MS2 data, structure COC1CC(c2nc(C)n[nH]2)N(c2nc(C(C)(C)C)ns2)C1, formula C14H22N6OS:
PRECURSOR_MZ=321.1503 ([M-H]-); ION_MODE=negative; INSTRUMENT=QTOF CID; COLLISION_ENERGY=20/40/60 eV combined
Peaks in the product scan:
major (above 30% of base peak) at m/z 289.124; 321.151.
moderate (5-30%) at m/z 120.057; 152.083; 156.060; 174.079.
minor (below 5%) at m/z 108.056; 132.057; 137.060; 164.083.
